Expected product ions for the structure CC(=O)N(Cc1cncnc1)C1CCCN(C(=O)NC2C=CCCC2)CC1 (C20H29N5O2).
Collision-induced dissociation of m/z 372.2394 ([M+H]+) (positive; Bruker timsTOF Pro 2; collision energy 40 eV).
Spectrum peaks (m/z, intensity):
tall [over 30%]: 205.109 [C10H13N4O+]	275.151 [C14H19N4O2+]
medium [5 to 30%]: 81.071 [C6H9+]	93.046 [C5H5N2+]	98.097 [C6H12N+]	233.140 [C12H17N4O+]
short [up to 5%]: 79.056 [C6H7+]	134.072 [C7H8N3+]	162.103 [C9H12N3+]	188.083 [C10H10N3O+]
Collision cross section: 193.4
